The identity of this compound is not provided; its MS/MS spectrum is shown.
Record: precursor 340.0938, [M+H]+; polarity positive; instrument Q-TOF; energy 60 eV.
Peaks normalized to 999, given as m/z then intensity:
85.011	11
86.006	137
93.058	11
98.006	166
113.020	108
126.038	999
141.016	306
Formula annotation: C15H15F2N3O2S. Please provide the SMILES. CC(C)(NC(=O)CNC(=O)c1ccc(F)c(F)c1)c1nccs1.
